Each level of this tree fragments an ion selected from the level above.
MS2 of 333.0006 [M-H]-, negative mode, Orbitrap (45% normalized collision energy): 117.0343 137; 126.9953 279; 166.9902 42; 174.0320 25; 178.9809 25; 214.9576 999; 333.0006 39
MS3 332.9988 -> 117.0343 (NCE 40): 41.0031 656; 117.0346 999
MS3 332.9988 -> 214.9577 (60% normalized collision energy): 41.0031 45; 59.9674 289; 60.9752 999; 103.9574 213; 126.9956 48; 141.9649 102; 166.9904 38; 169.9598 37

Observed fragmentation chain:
C16H10ClO4S- -(C8H5ClO3S)-> C8H5O-
C16H10ClO4S- -(C8H6O)-> C8H4ClO3S-
Q: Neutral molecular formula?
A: C16H11ClO4S
Q: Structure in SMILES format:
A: O=C(CS(=O)(=O)c1ccc(Cl)cc1)c1cc2ccccc2o1
